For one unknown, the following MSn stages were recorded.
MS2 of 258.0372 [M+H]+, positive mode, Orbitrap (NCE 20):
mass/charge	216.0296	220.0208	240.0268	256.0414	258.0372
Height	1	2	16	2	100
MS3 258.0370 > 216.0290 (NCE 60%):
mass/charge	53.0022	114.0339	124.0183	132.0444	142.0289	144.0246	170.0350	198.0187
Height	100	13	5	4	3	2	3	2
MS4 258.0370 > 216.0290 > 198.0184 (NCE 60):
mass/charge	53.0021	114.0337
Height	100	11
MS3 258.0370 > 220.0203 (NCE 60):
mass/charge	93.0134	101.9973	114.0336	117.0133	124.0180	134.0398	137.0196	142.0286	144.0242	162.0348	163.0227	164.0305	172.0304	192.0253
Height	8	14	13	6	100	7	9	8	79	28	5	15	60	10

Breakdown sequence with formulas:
C11H7F3NO3+ -(FH3O)-> C11H4F2NO2+
1. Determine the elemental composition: C11H6F3NO3
2. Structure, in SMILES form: c1[nH]c2c(C(F)(F)F)cccc2c(=O)c1C(=O)O
